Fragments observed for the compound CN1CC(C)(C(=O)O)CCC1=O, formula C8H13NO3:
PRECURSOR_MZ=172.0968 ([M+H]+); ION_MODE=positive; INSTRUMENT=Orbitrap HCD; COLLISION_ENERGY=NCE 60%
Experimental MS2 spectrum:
41.0384 49
42.0337 48
44.0493 999
55.0176 259
55.0540 36
58.0285 165
59.0489 57
67.0539 29
69.0331 25
69.0696 38
70.0648 50
72.0804 104
83.0726 29
98.0961 60
112.0754 58
126.0910 47
